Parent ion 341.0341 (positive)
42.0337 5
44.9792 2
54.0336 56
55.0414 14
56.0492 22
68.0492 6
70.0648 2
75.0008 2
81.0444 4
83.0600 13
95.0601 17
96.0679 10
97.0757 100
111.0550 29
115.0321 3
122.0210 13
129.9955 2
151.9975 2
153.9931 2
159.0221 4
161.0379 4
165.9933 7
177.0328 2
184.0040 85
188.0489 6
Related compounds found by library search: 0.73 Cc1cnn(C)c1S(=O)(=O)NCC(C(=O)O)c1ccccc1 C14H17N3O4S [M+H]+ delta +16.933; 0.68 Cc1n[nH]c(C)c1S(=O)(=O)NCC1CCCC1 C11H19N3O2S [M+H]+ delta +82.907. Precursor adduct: [M+H]+. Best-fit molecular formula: C10H11F3N4O2S2. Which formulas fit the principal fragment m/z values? 188.0489 C6H10N3O2S+; 165.9933 C5H3F3NS+; 161.0379 C5H9N2O2S+; 97.0757 C5H9N2+; 96.0679 C5H8N2+; 95.0601 C5H7N2+; 83.0600 C4H7N2+; 81.0444 C4H5N2+. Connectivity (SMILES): n1cc(C)c(S(=O)(=O)NCc2nc(C(F)(F)F)cs2)n1C. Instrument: Orbitrap ID-X. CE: NCE 60%.
